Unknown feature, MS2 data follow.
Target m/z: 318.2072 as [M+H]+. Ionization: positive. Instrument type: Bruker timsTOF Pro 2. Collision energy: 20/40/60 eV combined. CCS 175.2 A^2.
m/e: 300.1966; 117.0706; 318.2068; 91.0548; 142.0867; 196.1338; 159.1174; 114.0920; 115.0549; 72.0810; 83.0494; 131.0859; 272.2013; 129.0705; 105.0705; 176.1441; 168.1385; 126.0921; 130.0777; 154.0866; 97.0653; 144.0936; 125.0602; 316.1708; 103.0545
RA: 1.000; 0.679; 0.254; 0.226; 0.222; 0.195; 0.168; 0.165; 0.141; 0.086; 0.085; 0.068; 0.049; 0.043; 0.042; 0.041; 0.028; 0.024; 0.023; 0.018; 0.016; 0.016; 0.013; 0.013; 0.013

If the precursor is [M+H]+, then M = 318.2072 - 1.0073 = 317.1999 Da.
10 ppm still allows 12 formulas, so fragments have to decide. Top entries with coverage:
C19H27NO3 +2.6 ppm, 100%
C13H28N5O2P +5.9 ppm, 67%
C12H24FN7O2 +7.5 ppm, 67%
Given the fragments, C19H27NO3 is the most plausible formula (+2.6 ppm; RDBE 7).
What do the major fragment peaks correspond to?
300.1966 C19H26NO2+, loss of water (H2O)
196.1338 C11H18NO2+, loss of C8H10O
159.1174 C12H15+, loss of C7H13NO3
142.0867 C7H12NO2+, loss of C12H16O
117.0706 C9H9+, loss of C10H19NO3
114.0920 C6H12NO+, loss of C13H16O2
91.0548 C7H7+, loss of C12H21NO3; benzyl/tropylium
Possible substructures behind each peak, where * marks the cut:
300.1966 *C(=O)CC(C)(C)CC(=O)N1CC(C)(C)CC1c1ccccc1
159.1174 *CC(C)(C)CC(*)c1ccccc1
91.0548 *C(*)c1ccccc1
It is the C19H27NO3 compound drawn as CC(C)(CC(=O)O)CC(=O)N1CC(C)(C)CC1c1ccccc1.
Stereochemistry: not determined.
